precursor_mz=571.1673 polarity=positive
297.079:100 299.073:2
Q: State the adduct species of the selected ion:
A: [2M+Na]+
Q: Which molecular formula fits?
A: C13H14N4OS
Q: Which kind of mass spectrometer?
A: Bruker timsTOF Pro 2
Q: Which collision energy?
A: 20 eV
Q: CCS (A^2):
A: 224.9
